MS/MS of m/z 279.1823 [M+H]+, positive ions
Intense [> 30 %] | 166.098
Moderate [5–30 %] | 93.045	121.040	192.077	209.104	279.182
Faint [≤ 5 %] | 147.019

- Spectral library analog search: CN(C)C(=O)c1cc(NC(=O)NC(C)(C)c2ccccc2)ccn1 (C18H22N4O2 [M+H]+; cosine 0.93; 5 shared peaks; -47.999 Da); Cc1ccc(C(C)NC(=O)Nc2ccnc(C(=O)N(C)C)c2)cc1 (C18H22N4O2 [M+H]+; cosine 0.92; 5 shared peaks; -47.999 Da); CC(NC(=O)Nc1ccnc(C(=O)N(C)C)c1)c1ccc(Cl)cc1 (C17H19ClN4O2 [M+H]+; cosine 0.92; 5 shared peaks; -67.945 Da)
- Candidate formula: C14H22N4O2
- Give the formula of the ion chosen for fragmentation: C14H23N4O2+
- What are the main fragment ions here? 209.104 C9H13N4O2+; 192.077 C9H10N3O2+; 166.098 C8H12N3O+; 121.040 C6H5N2O+; 93.045 C5H5N2+
- What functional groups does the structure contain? amide, urea, pyridine
- What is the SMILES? CCC(CC)NC(=O)Nc1cccc(C(=O)N(C)C)n1
- Which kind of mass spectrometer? Bruker timsTOF Pro 2
- Energy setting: 20 eV
- CCS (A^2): 172.6
